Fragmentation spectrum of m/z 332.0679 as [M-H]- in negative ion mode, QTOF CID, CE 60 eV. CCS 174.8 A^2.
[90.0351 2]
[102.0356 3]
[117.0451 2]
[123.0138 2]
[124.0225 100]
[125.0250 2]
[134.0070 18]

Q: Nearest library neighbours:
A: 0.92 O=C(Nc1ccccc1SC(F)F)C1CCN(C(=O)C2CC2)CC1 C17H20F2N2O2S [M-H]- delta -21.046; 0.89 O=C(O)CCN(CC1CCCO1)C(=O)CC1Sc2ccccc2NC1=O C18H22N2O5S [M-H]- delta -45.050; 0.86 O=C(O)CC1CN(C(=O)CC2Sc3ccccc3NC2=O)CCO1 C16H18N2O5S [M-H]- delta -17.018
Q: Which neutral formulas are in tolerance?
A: C16H13F2N3OS (+1.3 ppm), C16H16FN3S2 (-5.4 ppm), C12H22Cl2FNO2S (+5.8 ppm), C10H22Cl2N3O3P (-7.2 ppm), C14H17ClFNO5 (-8.3 ppm); 82 CHNOPSFCl formulas within 10 ppm
Q: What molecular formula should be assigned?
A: C16H13F2N3OS
Q: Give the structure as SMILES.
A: N#Cc1cccc(NCC(=O)Nc2ccccc2SC(F)F)c1
